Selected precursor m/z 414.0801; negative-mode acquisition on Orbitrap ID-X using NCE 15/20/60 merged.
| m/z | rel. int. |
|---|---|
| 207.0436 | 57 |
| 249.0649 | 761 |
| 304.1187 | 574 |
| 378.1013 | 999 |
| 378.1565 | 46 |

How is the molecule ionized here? [M+Cl]-. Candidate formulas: C19H17N5O2S (+1.1 ppm), C12H23F2NO8S (-1.4 ppm), C11H18F5N5O2S (+1.5 ppm), C13H23Cl2N7S (-1.5 ppm); 59 CHNOPSFCl formulas within 5 ppm. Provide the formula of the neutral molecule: C19H17N5O2S. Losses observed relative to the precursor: ClH (hydrogen chloride) to 378.1013. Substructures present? amide, nitrile, thioether, benzene ring, pyridine. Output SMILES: C(N)(=O)CSc1nc(N)c(C#N)c(-c2ccc(OCC3CC3)cc2)c1C#N. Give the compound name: BAY 60-6583.
